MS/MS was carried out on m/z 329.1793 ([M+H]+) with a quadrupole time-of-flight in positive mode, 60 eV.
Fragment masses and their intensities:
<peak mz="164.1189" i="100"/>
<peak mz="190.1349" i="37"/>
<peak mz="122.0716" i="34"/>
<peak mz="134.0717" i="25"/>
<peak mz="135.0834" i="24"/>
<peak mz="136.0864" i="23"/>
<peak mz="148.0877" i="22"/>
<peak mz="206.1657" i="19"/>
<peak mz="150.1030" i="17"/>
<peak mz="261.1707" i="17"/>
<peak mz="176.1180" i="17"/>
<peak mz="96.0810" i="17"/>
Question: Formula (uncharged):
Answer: C15H22F2N4O2
Question: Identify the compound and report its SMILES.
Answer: O=C(COC(F)F)N1CCCC(c2nnc3n2CCCCC3)C1
